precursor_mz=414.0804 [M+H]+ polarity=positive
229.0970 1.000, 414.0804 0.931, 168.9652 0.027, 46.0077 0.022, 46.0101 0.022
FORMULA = C20H20BrN3O2
PRECURSOR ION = C20H21BrN3O2+
GROUPS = amide; benzene ring; pyrimidine; aryl bromide
SMILES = Cc1cccc2c(=O)n(C)c(CCC(=O)NCc3ccc(Br)cc3)nc12
NAME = N-[(4-BROMOPHENYL)METHYL]-3-(3,8-DIMETHYL-4-OXO-3,4-DIHYDROQUINAZOLIN-2-YL)PROPANAMIDE
INSTRUMENT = Orbitrap ID-X
COLLISION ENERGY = 20% (normalized)
